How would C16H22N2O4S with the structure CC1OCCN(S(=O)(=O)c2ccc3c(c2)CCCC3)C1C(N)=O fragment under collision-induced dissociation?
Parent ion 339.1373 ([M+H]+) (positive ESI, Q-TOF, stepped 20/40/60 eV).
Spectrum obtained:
91.055 29.4 <C7H7+>, 98.060 100.0 <C5H8NO+>, 115.055 9.8 <C9H7+>, 116.062 14.1 <C9H8+>, 129.070 6.3 <C10H9+>, 131.086 29.8 <C10H11+>, 144.057 20.2, 165.070 10.2, 179.026 8.1 <C8H7N2OS+>, 195.048 5.6 <C10H11O2S+>, 294.117 93.5 <C15H20NO3S+>, 296.114 6.6
